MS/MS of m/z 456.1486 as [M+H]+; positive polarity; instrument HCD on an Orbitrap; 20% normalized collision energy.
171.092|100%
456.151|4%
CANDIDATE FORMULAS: C25H21N5O2S (-0.6 ppm), C26H27Cl2NO2 (-1.2 ppm), C15H26ClN5O9 (-1.3 ppm), C24H25NO6S (+2.3 ppm), C16H21F4N5O6 (-3.2 ppm); 128 CHNOPSFCl formulas within 5 ppm
FORMULA: C25H21N5O2S
PRECURSOR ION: C25H22N5O2S+
FRAGMENTS: 171.092 C11H11N2+
SMILES: Cn1ccnc1C(NC(=O)c1cnc2sc(Cc3ccccc3)cn2c1=O)c1ccccc1
